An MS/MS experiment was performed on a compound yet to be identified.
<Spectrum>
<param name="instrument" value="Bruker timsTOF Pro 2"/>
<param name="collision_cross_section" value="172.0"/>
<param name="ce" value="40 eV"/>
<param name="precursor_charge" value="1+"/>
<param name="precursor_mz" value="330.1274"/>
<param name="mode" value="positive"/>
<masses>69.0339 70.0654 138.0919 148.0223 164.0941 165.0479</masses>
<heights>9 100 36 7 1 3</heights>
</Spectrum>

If [M+H]+ is correct, the neutral compound is 330.1274 - 1.0073 = 329.1201 Da.
10 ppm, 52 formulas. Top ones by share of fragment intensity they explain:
C17H19N3O2S +1.0 ppm, 100%
C10H19N9S2 -1.1 ppm, 100%
C12H20ClN7S +3.6 ppm, 100%
Explained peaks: C17H19N3O2S ties C10H19N9S2. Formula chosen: C17H19N3O2S (+1.0 ppm, RDBE 10).
Can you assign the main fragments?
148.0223 C8H6NS+, loss of C9H14N2O2
138.0919 C8H12NO+, loss of C9H8N2OS
70.0654 C4H8N+, loss of C13H12N2O2S; pyrrolinium (proline/pyrrolidine immonium)
69.0339 C4H5O+, loss of C13H15N3OS
Structure: O=C(NCc1nc2ccccc2s1)C1CCCN1C(=O)C1CC1 (C17H19N3O2S).
